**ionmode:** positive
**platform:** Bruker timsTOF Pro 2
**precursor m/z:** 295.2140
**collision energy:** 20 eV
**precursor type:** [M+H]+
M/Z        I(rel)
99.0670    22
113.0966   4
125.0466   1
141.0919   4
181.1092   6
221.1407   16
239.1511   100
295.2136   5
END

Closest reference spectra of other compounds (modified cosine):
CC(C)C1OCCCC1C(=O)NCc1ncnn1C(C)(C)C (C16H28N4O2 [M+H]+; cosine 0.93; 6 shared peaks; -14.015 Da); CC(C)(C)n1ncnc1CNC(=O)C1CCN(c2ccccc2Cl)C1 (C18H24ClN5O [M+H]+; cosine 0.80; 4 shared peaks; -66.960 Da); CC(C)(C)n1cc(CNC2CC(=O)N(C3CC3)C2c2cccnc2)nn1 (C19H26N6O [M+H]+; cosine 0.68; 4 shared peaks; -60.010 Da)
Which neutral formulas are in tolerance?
C13H31N2O3P (-1.7 ppm), C15H26N4O2 (+3.9 ppm), C12H30N4O2S (-7.6 ppm), C10H24F2N8 (-8.4 ppm), C14H30O6 (+8.4 ppm); 11 CHNOPSFCl formulas within 10 ppm
Anyone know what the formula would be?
C15H26N4O2
Annotation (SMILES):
CCC1OCCCC1C(=O)NCc1ncnn1C(C)(C)C
Name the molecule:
N-[(1-tert-butyl-1H-1,2,4-triazol-5-yl)methyl]-2-ethyloxane-3-carboxamide
